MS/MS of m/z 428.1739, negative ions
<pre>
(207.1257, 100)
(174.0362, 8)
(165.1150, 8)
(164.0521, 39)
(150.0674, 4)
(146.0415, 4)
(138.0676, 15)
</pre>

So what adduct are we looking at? [M+HCOO]-. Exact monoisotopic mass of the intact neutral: 383.1758. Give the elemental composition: C20H22FN5O2. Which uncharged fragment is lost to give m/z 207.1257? C11H8FNO3. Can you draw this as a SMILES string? CC(=O)Nc1cn[nH]c1C1CCCN(C(=O)Cc2c[nH]c3cc(F)ccc23)C1. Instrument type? Orbitrap ID-X. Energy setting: NCE 60%.
